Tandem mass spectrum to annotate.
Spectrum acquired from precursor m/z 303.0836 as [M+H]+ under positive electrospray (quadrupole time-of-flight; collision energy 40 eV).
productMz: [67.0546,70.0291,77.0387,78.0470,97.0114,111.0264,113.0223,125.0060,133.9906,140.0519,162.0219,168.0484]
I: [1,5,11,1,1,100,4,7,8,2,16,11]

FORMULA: C12H18N2O3S2
SMILES: CN(CCc1cccs1)C(=O)N1CCS(=O)(=O)CC1
